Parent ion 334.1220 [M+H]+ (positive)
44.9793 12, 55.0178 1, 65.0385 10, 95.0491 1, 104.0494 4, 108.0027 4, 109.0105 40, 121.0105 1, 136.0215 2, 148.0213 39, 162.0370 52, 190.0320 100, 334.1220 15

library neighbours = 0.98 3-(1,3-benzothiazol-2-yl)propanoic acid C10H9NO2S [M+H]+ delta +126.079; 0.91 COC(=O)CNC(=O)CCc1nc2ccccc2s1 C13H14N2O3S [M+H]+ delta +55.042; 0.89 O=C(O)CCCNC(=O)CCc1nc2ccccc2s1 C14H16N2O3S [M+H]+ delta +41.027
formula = C16H19N3O3S
groups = amide, alcohol, benzene ring, piperidine, thiazole
smiles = NC(=O)C1(O)CCN(C(=O)CCc2nc3ccccc3s2)CC1
instrument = Orbitrap ID-X, MSn scans merged into one pseudo-MS2
collision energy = NCE 15/20/40/60 merged
